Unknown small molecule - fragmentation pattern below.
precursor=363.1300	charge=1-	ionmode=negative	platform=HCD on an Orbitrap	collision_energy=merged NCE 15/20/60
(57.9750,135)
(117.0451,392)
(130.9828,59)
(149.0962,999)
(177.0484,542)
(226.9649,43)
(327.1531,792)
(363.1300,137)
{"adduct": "[M+Cl]-", "neutral_mass": "328.1609", "precursor_ion": "C19H24ClN2OS-", "fragments": "327.1531 C19H23N2OS-, 149.0962 C10H13O-, 57.9750 CNS-", "formula": "C19H24N2OS", "name": "1-[2-(4-tert-butylphenoxy)ethyl]-3-phenylthiourea", "smiles": "CC(C)(C)c1ccc(OCCNC(=S)Nc2ccccc2)cc1"}
